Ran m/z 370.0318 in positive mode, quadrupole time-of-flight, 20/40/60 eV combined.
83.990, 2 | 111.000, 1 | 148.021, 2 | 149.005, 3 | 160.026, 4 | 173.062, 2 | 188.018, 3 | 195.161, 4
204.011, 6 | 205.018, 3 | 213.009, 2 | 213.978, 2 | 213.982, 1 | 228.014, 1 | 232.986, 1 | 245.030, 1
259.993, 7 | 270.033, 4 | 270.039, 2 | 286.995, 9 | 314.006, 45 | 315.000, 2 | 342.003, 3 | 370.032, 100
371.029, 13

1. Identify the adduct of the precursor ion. [M+H]+
2. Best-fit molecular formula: C17H11N3O3S2
3. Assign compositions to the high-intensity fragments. 314.006 C14H8N3O2S2+
4. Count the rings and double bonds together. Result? 14
5. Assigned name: 6-(2,3-dihydro-1,4-benzodioxin-6-yl)-2-(1,3-thiazol-5-yl)-3H,4H-thieno[3,2-d]pyrimidin-4-one
6. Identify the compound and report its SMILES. O=c1[nH]c(-c2cncs2)nc2cc(-c3ccc4c(c3)OCCO4)sc12
